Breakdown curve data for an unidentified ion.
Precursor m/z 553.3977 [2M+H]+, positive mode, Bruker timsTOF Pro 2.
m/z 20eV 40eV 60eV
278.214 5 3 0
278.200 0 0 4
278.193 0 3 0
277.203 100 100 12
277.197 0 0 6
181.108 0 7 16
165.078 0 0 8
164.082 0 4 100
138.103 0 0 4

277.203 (C15H25N4O+) rules the low-energy spectrum, and 164.082 (C8H10N3O+) rules the high-energy one.
What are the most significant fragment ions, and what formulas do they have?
277.203 C15H25N4O+, 181.108 C8H13N4O+, 164.082 C8H10N3O+
What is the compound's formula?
C15H24N4O
Predicted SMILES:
C1CC(NC(=O)c2cc(C3CCNC3)n[nH]2)CCC1C
